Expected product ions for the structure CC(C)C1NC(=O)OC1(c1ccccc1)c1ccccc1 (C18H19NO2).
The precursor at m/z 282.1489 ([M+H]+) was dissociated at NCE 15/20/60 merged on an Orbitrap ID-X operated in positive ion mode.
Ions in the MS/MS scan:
Mass,Abund
79.0538,31
91.0540,34
106.0650,29
128.0617,14
143.0855,19
150.0549,100
167.0855,15
221.1326,48
